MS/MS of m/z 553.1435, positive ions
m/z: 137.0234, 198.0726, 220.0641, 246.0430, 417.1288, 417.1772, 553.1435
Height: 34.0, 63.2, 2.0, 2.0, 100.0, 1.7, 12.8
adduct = [M+H]+
candidate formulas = C14H27F6N6O6PS (+1.4 ppm), C28H23ClF2N4O4 (-2.5 ppm), C21H23ClF2N10O2S (-3.7 ppm), C16H31F3O15S (+4.8 ppm); 365 CHNOPSFCl formulas within 5 ppm
formula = C28H23ClF2N4O4
fragments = 417.1288 C21H20ClF2N4O+; 198.0726 C10H10F2NO+; 137.0234 C7H5O3+
smiles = Cc1cnc(Cl)nc1-c1ccc(N(Cc2ccc(CNC(=O)C(F)F)cc2)C(=O)c2ccc(O)cc2O)cc1
instrument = Orbitrap ID-X
collision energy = NCE 15
